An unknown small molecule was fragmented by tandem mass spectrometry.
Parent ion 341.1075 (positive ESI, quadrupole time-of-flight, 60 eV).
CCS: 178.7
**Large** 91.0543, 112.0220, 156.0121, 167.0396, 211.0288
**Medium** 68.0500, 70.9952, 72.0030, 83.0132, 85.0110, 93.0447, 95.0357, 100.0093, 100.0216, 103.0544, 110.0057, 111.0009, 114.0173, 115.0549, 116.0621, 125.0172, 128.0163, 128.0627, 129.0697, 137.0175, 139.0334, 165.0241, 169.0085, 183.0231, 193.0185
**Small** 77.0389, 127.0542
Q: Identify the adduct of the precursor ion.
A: [M+H]+
Q: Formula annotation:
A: C17H16N4O2S
Q: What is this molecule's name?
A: 1-benzylcyclopropyl 4-methyl-2-(4H-1,2,4-triazol-3-yl)-1,3-thiazole-5-carboxylate
Q: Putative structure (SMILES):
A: Cc1nc(-c2nnc[nH]2)sc1C(=O)OC1(Cc2ccccc2)CC1
